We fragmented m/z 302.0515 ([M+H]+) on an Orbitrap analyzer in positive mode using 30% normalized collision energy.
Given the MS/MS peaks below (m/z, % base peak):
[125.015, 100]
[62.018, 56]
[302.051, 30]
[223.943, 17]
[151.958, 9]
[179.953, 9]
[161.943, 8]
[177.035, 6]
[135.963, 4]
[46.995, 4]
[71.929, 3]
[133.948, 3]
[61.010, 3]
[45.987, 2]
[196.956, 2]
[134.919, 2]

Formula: C15H12ClN3S
Smiles: Clc1cccc(CSc2ncn(-c3ccccc3)n2)c1
